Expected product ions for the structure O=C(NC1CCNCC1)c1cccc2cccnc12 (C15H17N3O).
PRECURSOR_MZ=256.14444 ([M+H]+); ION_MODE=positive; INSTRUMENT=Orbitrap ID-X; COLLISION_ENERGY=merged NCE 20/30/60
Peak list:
strong (>30%): 256.14476 156.04434 128.04933 84.08073
medium (5-30%): 173.07119 155.06038 146.05992 56.04943 55.05417
weak (<5%): 239.11812 238.13433 103.12295 86.09632 42.03383
